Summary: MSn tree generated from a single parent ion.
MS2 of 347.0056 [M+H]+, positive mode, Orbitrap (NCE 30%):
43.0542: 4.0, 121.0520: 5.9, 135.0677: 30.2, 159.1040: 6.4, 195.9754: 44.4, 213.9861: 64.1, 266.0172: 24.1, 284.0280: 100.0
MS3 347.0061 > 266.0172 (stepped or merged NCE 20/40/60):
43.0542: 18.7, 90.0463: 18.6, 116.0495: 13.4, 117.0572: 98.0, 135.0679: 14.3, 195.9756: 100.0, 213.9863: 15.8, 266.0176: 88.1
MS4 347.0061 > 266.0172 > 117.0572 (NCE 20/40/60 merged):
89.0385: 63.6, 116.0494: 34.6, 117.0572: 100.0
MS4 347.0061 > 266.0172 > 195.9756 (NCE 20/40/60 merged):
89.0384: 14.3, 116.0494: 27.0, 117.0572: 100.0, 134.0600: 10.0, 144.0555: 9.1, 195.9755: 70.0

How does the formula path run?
C12H16BrN2O3S+ -(H3NO2S)-> C12H13BrNO+ -(C4H6O)-> C8H7BrN+
1. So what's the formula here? C12H15BrN2O3S
2. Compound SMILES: CC(C)C(=O)N1CCc2cc(Br)c(S(N)(=O)=O)cc21
